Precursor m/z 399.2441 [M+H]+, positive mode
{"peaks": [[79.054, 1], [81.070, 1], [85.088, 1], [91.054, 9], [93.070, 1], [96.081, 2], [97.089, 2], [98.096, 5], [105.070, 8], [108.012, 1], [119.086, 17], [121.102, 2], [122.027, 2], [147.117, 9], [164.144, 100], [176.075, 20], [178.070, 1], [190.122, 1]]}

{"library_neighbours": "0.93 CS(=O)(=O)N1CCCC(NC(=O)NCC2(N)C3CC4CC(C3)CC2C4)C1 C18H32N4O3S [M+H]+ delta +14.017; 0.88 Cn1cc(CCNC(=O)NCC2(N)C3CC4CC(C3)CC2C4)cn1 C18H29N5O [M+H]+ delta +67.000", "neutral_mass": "398.2352", "candidate_formulas": "C17H39N2O4PS (0.0 ppm), C15H34N4O8 (-2.1 ppm), C19H34N4O3S (+4.2 ppm); 52 CHNOPSFCl formulas within 10 ppm", "formula": "C19H34N4O3S", "smiles": "CS(=O)(=O)N1CCC(CNC(=O)NCC2(N)C3CC4CC(C3)CC2C4)CC1", "instrument": "Bruker timsTOF Pro 2", "collision_energy": "60 eV", "ccs": "189.2"}
